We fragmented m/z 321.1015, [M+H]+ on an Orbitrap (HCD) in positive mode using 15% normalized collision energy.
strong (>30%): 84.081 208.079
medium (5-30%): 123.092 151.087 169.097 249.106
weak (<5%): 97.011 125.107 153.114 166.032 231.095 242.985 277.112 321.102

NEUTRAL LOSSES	CO2 (carbon dioxide) to 277.112
FORMULA	C14H16N4O3S
SMILES	O=C(O)c1cn(C2CCCN(C(=O)Cc3ccsc3)C2)nn1
